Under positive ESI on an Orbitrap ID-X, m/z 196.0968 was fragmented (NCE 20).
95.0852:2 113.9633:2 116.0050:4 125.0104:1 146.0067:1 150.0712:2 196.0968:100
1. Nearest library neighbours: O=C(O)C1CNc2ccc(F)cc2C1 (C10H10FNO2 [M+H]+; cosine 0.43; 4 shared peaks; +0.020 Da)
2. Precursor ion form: [M+H]+
3. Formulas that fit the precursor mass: C10H13NO3 (-0.1 ppm), C8H15F2NS (+1.0 ppm), C5H14ClN5O (+4.3 ppm)
4. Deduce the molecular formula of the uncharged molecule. C10H13NO3
5. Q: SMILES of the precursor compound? O=C(O)c1coc(C2CCCCC2)n1
